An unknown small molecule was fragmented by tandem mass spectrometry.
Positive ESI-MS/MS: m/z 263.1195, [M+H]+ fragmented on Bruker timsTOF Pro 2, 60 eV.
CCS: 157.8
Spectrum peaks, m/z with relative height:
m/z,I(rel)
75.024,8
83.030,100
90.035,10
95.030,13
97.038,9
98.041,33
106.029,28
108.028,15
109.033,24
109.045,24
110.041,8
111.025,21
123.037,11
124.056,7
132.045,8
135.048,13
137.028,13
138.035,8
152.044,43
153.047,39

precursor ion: C14H16FN2O2+
formula: C14H15FN2O2
name: 8-(4-fluoro-1,3-benzoxazol-2-yl)-5-oxa-8-azaspiro[2.6]nonane
smiles: Fc1cccc2oc(N3CCOCC4(CC4)C3)nc12
